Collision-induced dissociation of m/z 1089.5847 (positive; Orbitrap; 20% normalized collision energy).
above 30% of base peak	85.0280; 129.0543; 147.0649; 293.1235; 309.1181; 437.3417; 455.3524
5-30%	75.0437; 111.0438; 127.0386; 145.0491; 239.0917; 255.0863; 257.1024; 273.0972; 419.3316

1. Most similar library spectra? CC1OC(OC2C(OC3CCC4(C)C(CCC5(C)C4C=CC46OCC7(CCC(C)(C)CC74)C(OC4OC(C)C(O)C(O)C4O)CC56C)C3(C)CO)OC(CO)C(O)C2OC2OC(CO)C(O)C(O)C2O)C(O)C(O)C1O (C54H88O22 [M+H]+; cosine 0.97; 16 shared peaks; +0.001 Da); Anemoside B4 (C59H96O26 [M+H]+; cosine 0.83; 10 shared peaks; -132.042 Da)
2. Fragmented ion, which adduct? [M+H]+
3. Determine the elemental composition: C54H88O22
4. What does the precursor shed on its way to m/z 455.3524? C24H42O19
5. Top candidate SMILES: OCC1(C)C(OC2OC(CO)C(O)C(OC3OC(CO)C(OC4OC(C)C(O)C(O)C4O)C(O)C3O)C2OC2OC(C)C(O)C(O)C2O)CCC2(C)C1CCC1(C)C2C=CC23OCC4(CCC(C)(C)CC42)C(O)CC13C
